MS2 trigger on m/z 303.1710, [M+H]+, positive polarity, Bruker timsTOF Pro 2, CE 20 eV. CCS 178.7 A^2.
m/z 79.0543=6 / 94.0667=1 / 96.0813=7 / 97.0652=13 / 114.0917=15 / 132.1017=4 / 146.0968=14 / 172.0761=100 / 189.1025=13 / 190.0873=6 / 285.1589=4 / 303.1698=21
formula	C17H22N2O3
precursor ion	C17H23N2O3+
fragments	189.1025 C11H13N2O+, 172.0761 C11H10NO+, 146.0968 C10H12N+, 114.0917 C6H12NO+, 97.0652 C6H9O+
rdbe	8
groups	amide; alcohol; benzene ring; indole
name	N-[3,3-bis(hydroxymethyl)cyclobutyl]-4,5-dimethyl-1H-indole-2-carboxamide
smiles	Cc1ccc2[nH]c(C(=O)NC3CC(CO)(CO)C3)cc2c1C
